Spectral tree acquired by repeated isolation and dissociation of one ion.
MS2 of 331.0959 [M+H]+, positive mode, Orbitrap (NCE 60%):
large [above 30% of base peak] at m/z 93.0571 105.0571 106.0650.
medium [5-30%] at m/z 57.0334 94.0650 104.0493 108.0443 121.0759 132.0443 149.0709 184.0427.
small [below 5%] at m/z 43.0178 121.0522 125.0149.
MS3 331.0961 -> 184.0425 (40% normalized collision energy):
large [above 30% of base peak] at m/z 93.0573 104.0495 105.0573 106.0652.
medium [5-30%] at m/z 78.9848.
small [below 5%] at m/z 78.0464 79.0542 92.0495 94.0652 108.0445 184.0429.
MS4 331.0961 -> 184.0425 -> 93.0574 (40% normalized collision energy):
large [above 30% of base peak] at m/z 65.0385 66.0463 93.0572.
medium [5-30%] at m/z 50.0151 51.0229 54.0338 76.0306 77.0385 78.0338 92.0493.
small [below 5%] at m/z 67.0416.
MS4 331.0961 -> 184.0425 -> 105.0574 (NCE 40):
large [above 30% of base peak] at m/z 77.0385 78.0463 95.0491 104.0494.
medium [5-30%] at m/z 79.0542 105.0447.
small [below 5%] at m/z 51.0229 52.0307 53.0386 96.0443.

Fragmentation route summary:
C13H19N2O6S+ -(C5H9NO4)-> C8H10NO2S+ -(C2H3O2S)-> C6H7N+
C13H19N2O6S+ -(C5H9NO4)-> C8H10NO2S+ -(CH3O2S)-> C7H7N+
Q: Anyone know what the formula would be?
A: C13H18N2O6S
Q: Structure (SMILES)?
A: COC(C)(C(=O)O)C(=O)NCc1ccccc1NS(C)(=O)=O
